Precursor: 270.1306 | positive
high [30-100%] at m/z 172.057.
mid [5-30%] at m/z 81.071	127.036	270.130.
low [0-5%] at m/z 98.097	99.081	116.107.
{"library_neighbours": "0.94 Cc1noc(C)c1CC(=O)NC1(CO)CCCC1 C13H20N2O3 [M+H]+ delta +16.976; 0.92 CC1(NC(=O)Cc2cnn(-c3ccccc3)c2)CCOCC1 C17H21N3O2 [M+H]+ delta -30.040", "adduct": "[M+H]+", "formula": "C14H17F2NO2", "fragments": "172.057 C8H8F2NO+, 127.036 C7H5F2+, 116.107 C6H14NO+, 98.097 C6H12N+, 81.071 C6H9+", "groups": "amide, alcohol, benzene ring, aryl fluoride", "smiles": "CC(CO)(NC(=O)Cc1cccc(F)c1F)C1CC1", "instrument": "Bruker timsTOF Pro 2", "collision_energy": "20 eV", "ccs": "155.6"}
